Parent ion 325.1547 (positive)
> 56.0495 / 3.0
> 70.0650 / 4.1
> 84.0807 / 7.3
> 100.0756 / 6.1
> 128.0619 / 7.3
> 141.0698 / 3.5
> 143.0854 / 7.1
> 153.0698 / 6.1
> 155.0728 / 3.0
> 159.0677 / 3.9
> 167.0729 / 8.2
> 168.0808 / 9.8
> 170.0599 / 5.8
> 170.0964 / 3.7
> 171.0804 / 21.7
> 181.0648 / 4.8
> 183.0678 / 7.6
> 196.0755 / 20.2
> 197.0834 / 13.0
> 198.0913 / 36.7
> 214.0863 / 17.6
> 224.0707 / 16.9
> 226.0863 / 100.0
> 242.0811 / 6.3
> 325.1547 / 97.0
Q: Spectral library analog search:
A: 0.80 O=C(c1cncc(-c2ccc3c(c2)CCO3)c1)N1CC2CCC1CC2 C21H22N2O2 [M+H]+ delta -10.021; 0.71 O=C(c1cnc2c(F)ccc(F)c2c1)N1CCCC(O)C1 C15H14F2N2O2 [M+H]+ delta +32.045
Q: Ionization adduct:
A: [M+H]+
Q: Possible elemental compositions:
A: C19H20N2O3 (+0.1 ppm), C11H22ClFN6O2 (-0.8 ppm), C14H21ClN6O (+2.7 ppm), C13H21N6O2P (+3.3 ppm), C14H29ClN2S2 (+4.2 ppm); 21 CHNOPSFCl formulas within 5 ppm
Q: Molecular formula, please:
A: C19H20N2O3
Q: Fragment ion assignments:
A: 226.0863 C14H12NO2+, 224.0707 C14H10NO2+, 198.0913 C13H12NO+, 197.0834 C13H11NO+, 196.0755 C13H10NO+, 183.0678 C12H9NO+, 168.0808 C12H10N+, 167.0729 C12H9N+
Q: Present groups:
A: amide, alcohol, benzene ring, pyridine, pyrrolidine
Q: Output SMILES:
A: c1cc2c(cc1-c1cncc(C(=O)N3CCCC3CO)c1)CCO2
Q: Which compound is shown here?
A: [(2R)-1-[5-(2,3-dihydro-1-benzofuran-5-yl)pyridine-3-carbonyl]pyrrolidin-2-yl]methanol
Q: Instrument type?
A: Orbitrap ID-X
Q: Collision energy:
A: merged NCE 20/45/60
